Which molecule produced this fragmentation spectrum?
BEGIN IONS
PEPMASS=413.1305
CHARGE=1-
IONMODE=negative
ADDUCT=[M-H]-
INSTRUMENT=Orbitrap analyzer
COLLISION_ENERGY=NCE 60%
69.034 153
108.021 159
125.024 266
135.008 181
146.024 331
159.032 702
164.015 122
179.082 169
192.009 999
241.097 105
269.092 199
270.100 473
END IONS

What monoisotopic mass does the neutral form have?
414.1378
Identify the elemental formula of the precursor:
C17H19F6N2O3-
Which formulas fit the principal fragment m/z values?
69.034 C4H5O-
How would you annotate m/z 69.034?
C4H5O-
Interpret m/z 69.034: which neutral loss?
C13H14F6N2O2
Anyone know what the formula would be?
C17H20F6N2O3
Compute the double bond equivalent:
6
Which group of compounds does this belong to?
Benzoic acids and derivatives
functional_groups:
amide, secondary amine, benzene ring, piperidine, trifluoromethyl
Which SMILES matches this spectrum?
O=C(NCC1CCCCN1)c1cc(OCC(F)(F)F)ccc1OCC(F)(F)F
Name:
flecainide
